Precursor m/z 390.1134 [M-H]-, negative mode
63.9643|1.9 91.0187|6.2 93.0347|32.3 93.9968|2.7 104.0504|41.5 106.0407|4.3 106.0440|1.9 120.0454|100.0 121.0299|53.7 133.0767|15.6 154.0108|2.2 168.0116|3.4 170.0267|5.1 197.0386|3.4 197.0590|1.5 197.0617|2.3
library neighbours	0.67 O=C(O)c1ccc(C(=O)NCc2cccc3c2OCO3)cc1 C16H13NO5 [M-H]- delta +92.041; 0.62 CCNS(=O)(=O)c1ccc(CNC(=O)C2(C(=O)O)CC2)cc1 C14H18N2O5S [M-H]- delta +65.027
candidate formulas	C18H21N3O5S (+1.2 ppm), C16H23FNO7P (+2.7 ppm), C13H21F4N3O4S (+4.6 ppm); 134 CHNOPSFCl formulas within 10 ppm
formula	C18H21N3O5S
smiles	CNS(=O)(=O)c1ccc(CNC(=O)N(C)Cc2ccc3c(c2)OCO3)cc1
name	3-[(1,3-dioxaindan-5-yl)methyl]-3-methyl-1-{[4-(methylsulfamoyl)phenyl]methyl}urea
instrument	Bruker timsTOF Pro 2
collision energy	60 eV
ccs	186.0
